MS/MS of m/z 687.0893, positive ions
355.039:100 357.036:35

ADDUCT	[2M+Na]+
FORMULA	C15H13ClN4OS
INSTRUMENT	Bruker timsTOF Pro 2
COLLISION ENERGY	20 eV
CCS	263.2
